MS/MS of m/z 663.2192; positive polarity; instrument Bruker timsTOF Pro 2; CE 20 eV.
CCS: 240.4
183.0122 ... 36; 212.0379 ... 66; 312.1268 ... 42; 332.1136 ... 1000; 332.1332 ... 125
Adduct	[2M+H]+
Neutral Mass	331.1054
Formula	C15H19F2NO3S
Fragments	212.0379 C9H10NO3S+
Rdbe	6
Name	N-[(2,2-difluorocyclohexyl)methyl]-2,3-dihydro-1-benzofuran-7-sulfonamide
Smiles	O=S(=O)(NCC1CCCCC1(F)F)c1cccc2c1OCC2
